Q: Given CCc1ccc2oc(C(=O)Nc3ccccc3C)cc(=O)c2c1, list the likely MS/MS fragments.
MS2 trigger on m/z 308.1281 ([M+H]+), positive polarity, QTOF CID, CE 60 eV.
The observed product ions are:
S [>30%]: 147.0449 / 160.0524 / 91.0546 / 77.0391 / 103.0549 / 131.0497. M [5-30%]: 79.0545 / 159.0452.
